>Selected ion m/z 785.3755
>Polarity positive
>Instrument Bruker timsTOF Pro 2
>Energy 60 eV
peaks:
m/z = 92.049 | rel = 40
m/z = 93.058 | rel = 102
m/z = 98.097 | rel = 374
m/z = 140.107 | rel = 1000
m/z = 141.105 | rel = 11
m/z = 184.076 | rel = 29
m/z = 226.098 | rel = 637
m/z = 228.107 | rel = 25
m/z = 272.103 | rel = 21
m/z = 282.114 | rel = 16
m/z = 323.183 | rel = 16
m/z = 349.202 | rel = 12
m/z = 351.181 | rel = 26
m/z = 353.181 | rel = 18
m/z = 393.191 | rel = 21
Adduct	[2M+H]+
Formula	C22H24N4O3
Groups	amide; benzene ring; pyridine
Name	N-[cyclopentyl(3-{4-[(pyridin-3-yl)methoxy]phenyl}-1,2,4-oxadiazol-5-yl)methyl]acetamide
Smiles	CC(=O)NC(c1nc(-c2ccc(OCc3cccnc3)cc2)no1)C1CCCC1
